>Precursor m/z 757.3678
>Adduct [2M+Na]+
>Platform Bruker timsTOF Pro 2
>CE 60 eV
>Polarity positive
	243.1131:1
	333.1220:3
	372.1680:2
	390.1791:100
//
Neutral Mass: 367.1896
Precursor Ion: C42H50N6NaO6+
Formula: C21H25N3O3
Rdbe: 11
Smiles: C1(C(=O)NC2CC2)CC=CCC1C(=O)NCC(=O)N1CCc2ccccc21
